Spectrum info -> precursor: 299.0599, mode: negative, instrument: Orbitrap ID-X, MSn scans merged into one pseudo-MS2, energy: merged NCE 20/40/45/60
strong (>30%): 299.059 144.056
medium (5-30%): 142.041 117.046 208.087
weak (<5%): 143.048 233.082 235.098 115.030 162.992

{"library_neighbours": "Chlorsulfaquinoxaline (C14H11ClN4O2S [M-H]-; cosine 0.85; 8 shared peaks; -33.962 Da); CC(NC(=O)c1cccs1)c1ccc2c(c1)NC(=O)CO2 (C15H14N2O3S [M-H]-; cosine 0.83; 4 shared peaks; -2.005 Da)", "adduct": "[M-H]-", "formula": "C14H12N4O2S", "precursor_ion": "C14H11N4O2S-", "fragments": "144.056 C8H6N3-; 142.041 C8H4N3-", "class": "Diazanaphthalenes / Benzodiazines", "groups": "aniline nitrogen, sulfonamide, benzene ring", "smiles": "Nc1ccc(S(=O)(=O)Nc2cnc3ccccc3n2)cc1", "name": "sulfaquinoxaline"}
